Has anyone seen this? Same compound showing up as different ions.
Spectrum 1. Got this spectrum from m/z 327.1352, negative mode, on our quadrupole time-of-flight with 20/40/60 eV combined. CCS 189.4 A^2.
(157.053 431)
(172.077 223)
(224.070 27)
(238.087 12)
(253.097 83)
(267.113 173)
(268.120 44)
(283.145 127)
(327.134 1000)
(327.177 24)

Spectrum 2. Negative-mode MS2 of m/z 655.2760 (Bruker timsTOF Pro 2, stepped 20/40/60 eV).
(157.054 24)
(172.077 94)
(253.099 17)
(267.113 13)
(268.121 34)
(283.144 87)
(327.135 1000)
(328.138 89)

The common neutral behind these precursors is 328.1425 from 327.1352 as [M-H]-, 328.1416 from 655.2760 as [2M-H]-.
{"formula": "C18H20N2O4", "fragments": "from the [M-H]- precursor, 283.145 C17H19N2O2-; 267.113 C16H15N2O2-; 253.097 C15H13N2O2-; 172.077 C11H10NO-; 157.053 C10H7NO-", "smiles": "COc1ccc2nc(C)c(C(=O)N3CCC(C(=O)O)CC3)cc2c1"}
